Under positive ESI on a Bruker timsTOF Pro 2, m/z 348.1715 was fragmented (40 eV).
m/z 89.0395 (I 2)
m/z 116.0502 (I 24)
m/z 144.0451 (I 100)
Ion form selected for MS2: [M+H]+. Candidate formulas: C16H24F3N3S (-0.2 ppm), C21H21N3O2 (+2.4 ppm), C13H25N5O4S (+4.3 ppm), C19H20F3N3 (+9.5 ppm); 52 CHNOPSFCl formulas within 10 ppm. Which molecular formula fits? C21H21N3O2. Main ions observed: 144.0451 C9H6NO+; 116.0502 C8H6N+. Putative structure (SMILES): c1cccn2cc(C(=O)N3CCCC(C(=O)Nc4ccccc4)C3)cc12.
